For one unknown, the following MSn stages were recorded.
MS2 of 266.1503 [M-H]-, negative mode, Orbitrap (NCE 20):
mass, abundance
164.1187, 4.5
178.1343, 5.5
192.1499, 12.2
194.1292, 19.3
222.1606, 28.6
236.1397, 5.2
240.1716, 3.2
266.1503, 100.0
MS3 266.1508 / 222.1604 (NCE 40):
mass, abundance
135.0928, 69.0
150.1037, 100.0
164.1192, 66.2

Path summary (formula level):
C13H20N3O3-, minus CO2 gives C12H20N3O-
- Predicted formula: C13H21N3O3
- Assigned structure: CCN(CCO)c1cc(C(C)(C)C)nc(C(=O)O)n1
